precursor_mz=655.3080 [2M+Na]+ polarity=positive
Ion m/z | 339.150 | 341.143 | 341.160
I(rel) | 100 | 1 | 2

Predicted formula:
C18H21FN2O2
MS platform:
Bruker timsTOF Pro 2
CE:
40 eV
CCS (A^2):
272.2
